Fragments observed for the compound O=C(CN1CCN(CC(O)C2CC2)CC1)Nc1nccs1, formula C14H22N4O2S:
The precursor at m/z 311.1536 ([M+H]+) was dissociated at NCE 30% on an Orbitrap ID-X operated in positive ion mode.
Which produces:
- high (over 30%): 165.1388 [C10H17N2+]	183.1493 [C10H19N2O+]
- mid (5 to 30%): 152.1310 [C9H16N2+]	193.1338 [C11H17N2O+]	211.1444 [C11H19N2O2+]	293.1434 [C14H21N4OS+]	311.1538 [C14H23N4O2S+]
- low (up to 5%): 97.0761 [C5H9N2+]
